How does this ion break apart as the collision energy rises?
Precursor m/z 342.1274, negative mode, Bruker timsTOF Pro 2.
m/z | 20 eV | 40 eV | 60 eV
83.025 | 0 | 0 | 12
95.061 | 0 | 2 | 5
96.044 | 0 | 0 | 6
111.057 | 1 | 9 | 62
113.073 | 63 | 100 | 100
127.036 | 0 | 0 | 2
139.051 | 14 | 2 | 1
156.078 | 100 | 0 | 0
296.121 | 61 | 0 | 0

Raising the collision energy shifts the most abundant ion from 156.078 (C6H10N3O2-) to 113.073 (C5H9N2O-).
Which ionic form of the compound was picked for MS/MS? [M+HCOO]-. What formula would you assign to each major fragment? 296.121 C14H16F2N3O2-, 156.078 C6H10N3O2-, 139.051 C6H7N2O2-, 113.073 C5H9N2O-, 111.057 C5H7N2O-, 83.025 C3H3N2O-. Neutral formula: C14H17F2N3O2. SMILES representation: O=C(CNC(=O)NCCc1cccc(F)c1F)NC1CC1. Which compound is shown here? N-cyclopropyl-2-({[2-(2,3-difluorophenyl)ethyl]carbamoyl}amino)acetamide.
